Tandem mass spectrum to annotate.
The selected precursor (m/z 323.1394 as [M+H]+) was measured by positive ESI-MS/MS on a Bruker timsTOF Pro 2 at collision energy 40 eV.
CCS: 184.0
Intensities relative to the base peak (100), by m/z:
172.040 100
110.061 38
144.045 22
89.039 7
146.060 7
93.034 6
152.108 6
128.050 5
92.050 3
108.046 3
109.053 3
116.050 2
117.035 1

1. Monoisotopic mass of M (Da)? 322.1317
2. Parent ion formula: C19H19N2O3+
3. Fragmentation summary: 172.040 C10H6NO2+; 152.108 C9H14NO+; 146.060 C9H8NO+; 144.045 C9H6NO+; 128.050 C9H6N+; 110.061 C6H8NO+; 93.034 C6H5O+; 89.039 C7H5+
4. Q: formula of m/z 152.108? C9H14NO+
5. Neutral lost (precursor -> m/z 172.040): C9H13NO
6. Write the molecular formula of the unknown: C19H18N2O3
7. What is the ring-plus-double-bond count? 12
8. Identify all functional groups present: amide; benzene ring; pyridine
9. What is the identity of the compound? 1-oxo-N-(4-propoxyphenyl)-1,2-dihydroisoquinoline-4-carboxamide
10. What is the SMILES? CCCOc1ccc(NC(=O)c2c[nH]c(=O)c3ccccc23)cc1
